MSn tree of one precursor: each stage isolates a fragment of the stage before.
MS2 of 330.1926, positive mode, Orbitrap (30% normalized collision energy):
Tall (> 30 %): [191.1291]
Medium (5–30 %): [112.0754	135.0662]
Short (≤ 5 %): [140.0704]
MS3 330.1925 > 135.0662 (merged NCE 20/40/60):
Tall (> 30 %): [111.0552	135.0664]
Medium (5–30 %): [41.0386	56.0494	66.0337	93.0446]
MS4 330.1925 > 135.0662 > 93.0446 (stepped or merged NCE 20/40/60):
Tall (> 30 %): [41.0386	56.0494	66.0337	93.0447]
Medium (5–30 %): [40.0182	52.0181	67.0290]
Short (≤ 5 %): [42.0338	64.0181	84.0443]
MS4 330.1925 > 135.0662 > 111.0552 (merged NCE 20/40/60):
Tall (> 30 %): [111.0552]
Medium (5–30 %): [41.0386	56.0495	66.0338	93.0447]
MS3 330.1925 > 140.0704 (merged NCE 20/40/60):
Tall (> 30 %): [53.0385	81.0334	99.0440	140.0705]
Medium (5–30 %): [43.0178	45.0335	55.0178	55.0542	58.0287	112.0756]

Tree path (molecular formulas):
C17H24N5O2+ -(C11H17NO2)-> C6H7N4+ -(CH2N2)-> C5H5N2+
{"adduct": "[M+H]+", "formula": "C17H23N5O2", "smiles": "CNC(=O)C1(c2nc(-c3ccc(NC(C)(C)C)cn3)no2)CCC1"}
